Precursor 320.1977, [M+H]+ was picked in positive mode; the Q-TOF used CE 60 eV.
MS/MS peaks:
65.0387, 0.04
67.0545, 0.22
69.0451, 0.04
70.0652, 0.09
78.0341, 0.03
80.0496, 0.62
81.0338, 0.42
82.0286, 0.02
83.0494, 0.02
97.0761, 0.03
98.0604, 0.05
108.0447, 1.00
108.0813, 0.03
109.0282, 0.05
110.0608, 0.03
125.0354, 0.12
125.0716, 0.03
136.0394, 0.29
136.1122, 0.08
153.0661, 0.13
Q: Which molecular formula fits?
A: C17H25N3O3
Q: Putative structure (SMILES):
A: n1coc(C(=O)NC2CCCC2N2CCC(OC)C2)c1C1CC1
